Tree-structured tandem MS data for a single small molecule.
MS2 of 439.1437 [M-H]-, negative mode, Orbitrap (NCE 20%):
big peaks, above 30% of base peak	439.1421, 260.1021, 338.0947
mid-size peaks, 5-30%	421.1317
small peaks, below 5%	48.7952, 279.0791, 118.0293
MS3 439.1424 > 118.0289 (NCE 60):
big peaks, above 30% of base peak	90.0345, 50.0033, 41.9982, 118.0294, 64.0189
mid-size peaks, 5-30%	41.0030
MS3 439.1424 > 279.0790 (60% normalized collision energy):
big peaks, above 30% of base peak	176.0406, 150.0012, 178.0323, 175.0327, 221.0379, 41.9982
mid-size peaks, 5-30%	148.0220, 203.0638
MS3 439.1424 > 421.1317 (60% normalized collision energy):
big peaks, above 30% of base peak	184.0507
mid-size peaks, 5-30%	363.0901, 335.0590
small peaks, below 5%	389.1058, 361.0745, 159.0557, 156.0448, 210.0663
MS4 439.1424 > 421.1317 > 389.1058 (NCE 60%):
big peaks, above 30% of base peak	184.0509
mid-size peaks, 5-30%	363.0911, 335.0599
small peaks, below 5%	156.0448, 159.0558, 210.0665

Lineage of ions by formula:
C22H23N4O4S- -(H2O)-> C22H21N4O3S- -(CH4O)-> C21H17N4O2S-
{"formula": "C22H24N4O4S", "smiles": "COCCNC(=O)c1c(NC(=O)c2cc(-c3ccccc3O)n[nH]2)sc2c1CCCC2"}
